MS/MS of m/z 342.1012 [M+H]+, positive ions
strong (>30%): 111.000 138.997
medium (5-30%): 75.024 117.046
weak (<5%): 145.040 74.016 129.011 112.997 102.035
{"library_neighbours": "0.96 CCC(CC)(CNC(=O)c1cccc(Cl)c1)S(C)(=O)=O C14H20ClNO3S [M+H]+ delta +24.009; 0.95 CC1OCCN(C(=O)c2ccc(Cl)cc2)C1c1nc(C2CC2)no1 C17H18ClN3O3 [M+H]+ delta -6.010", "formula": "C18H16ClN3O2", "groups": "amide, nitrile, benzene ring, aryl chloride", "smiles": "N#Cc1cccc(NC(=O)CCCNC(=O)c2ccc(Cl)cc2)c1", "instrument": "Bruker timsTOF Pro 2", "collision_energy": "60 eV", "ccs": "191.1"}
